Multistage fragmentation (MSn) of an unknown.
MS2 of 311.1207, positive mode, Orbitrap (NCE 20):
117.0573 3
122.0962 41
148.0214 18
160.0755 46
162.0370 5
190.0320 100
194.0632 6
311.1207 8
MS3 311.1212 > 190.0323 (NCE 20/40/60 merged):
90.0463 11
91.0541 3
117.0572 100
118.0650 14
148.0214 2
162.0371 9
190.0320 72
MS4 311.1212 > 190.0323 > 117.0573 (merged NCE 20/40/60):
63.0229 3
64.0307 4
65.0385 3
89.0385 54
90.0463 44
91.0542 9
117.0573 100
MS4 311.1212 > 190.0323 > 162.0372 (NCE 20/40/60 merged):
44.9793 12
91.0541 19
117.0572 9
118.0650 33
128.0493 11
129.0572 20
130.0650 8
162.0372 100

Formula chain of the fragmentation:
C18H19N2OS+ -(C8H11N)-> C10H8NOS+ -(C2HOS)-> C8H7N+
C18H19N2OS+ -(C8H11N)-> C10H8NOS+ -(CO)-> C9H8NS+
Adduct	[M+H]+
Formula	C18H18N2OS
Smiles	Cc1cc(C)cc(NC(=O)CSc2c[nH]c3ccccc23)c1
